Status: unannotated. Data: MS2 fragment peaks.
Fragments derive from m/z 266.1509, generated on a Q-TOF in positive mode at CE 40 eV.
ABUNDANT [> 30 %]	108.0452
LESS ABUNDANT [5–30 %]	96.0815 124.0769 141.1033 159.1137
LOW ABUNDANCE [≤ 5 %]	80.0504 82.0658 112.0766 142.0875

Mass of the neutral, [M+H]+ basis: 266.1509 - 1.0073 = 265.1436 Da
There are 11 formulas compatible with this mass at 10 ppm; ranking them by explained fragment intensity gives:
C13H19N3O3 +3.7 ppm, 100%
C11H16FN7 -5.7 ppm, 95%
C7H20N7O2P +7.6 ppm, 37%
C8H17F2N7O -10.0 ppm, 37%
C10H20FN3O4 -0.6 ppm, 31%
Peak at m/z 159.1137: consistent with C7H15N2O2+ from C13H19N3O3, impossible for C11H16FN7.
C13H19N3O3 accounts for the largest share of fragment intensity and is selected (+3.7 ppm, RDBE 6).
Peak-by-peak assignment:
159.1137 C7H15N2O2+, loss of C6H5NO
141.1033 C7H13N2O+, loss of C6H7NO2
124.0769 C7H10NO+, loss of C6H10N2O2
108.0452 C6H6NO+, loss of C7H14N2O2
96.0815 C6H10N+, loss of C7H10N2O3
82.0658 C5H8N+, loss of C8H12N2O3
80.0504 C5H6N+, loss of C8H14N2O3
Each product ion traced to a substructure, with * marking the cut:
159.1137 *N1CCCC(O)(CC(N)=O)C1
141.1033 *N1CCCC(*)(CC(N)=O)C1
108.0452 *C(=O)c1cc[nH]c1C
82.0658 *c1cc[nH]c1C
Confirmed: Cc1[nH]ccc1C(=O)N1CCCC(O)(CC(N)=O)C1 (C13H19N3O3).
